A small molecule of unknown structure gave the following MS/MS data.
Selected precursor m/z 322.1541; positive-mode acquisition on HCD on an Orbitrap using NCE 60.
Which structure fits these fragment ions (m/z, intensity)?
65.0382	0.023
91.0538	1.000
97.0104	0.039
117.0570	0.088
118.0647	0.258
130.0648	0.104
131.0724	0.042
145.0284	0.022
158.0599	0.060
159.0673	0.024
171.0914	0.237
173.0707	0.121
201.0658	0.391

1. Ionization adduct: [M+H]+
2. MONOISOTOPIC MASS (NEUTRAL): 321.1477
3. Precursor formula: C19H20N3O2+
4. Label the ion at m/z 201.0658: C11H9N2O2+
5. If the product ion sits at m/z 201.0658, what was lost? C8H11N
6. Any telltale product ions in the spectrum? 91.0538 = benzyl/tropylium
7. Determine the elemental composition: C19H19N3O2
8. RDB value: 12
9. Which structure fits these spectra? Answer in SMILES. CC(NC(=O)OCc1ccccc1)c1ncc(-c2ccccc2)[nH]1
